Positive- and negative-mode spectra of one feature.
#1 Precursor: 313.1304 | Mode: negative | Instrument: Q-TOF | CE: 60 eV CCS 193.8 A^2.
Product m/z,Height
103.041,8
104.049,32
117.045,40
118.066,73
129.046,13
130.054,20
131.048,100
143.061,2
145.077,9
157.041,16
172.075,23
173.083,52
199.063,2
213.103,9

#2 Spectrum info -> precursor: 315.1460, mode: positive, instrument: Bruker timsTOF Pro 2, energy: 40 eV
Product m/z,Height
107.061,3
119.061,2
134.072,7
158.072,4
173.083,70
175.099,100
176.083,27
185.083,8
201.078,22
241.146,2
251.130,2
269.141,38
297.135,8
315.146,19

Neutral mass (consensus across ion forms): 314.1377 from 313.1304 as [M-H]-; 314.1387 from 315.1460 as [M+H]+
1. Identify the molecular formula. C16H18N4O3
2. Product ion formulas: from the [M-H]- precursor, 173.083 C9H9N4-; 172.075 C11H10NO-; 131.048 C9H7O-; 118.066 C8H8N-; 104.049 C7H6N-
3. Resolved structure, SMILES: Cc1n[nH]c(-c2ccc(NC(=O)C3CCC(C(=O)O)C3)cc2)n1
